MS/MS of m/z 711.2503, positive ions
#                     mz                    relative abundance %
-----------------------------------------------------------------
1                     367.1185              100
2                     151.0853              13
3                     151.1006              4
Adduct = [2M+Na]+
Formula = C17H20N4O2S
Groups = amide, urea, pyridine, piperidine, thiophene
Smiles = Cc1ccc(-c2ncccc2NC(=O)N2CCCC(C(N)=O)C2)s1
Name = N1-[2-(5-methylthiophen-2-yl)pyridin-3-yl]piperidine-1,3-dicarboxamide
Instrument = Bruker timsTOF Pro 2
Collision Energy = 60 eV
Ccs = 243.9
